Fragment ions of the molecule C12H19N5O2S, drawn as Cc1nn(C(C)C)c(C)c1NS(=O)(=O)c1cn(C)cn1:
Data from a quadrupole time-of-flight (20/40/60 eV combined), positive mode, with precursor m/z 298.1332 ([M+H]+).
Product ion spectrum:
<peak_list>
<pt mz="70.0541" intensity="38"/>
<pt mz="97.0768" intensity="37"/>
<pt mz="101.0177" intensity="165"/>
<pt mz="110.0722" intensity="302"/>
<pt mz="111.0802" intensity="553"/>
<pt mz="129.0126" intensity="580"/>
<pt mz="138.1036" intensity="269"/>
<pt mz="147.0230" intensity="199"/>
<pt mz="152.1189" intensity="1000"/>
<pt mz="153.1266" intensity="958"/>
<pt mz="256.0879" intensity="101"/>
<pt mz="298.1338" intensity="518"/>
</peak_list>
CCS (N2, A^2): 169.5
